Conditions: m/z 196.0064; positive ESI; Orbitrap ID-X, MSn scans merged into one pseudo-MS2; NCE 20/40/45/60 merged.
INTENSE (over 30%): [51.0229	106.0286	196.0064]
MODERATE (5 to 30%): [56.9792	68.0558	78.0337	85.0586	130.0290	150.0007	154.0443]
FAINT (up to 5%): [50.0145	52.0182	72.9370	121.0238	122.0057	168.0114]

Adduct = [M+H]+
Neutral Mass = 194.9990
Formula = C8H5NO3S
Precursor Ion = C8H6NO3S+
Groups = carboxylic acid, furan, thiazole
Smiles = O=C(O)c1csc(-c2ccco2)n1
